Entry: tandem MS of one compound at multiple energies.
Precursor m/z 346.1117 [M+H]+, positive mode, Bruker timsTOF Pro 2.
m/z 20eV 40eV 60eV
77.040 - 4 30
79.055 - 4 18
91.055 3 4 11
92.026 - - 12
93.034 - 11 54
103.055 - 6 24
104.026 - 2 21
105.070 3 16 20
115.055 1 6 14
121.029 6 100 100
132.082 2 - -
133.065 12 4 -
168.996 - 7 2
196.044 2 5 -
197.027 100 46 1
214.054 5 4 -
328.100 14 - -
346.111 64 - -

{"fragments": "328.100 C18H18NO3S+, 197.027 C9H9O3S+, 133.065 C9H9O+, 115.055 C9H7+, 105.070 C8H9+, 104.026 C7H4O+, 103.055 C8H7+, 91.055 C7H7+", "formula": "C18H19NO4S", "smiles": "CCS(=O)(=O)c1ccc(C(=O)NC2(c3ccccc3)COC2)cc1"}
